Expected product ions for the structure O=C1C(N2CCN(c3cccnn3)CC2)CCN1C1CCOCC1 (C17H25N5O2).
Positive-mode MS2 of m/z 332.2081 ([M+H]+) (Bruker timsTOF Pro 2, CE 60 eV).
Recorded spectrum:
70.065[97](C4H8N+) 79.029[64](C4H3N2+)
81.045[83](C4H5N2+) 95.061[117](C5H7N2+)
96.056[280](C4H6N3+) 120.056[100](C6H6N3+)
122.072[999](C6H8N3+) 148.088[607](C8H10N3+)
CCS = 179.3
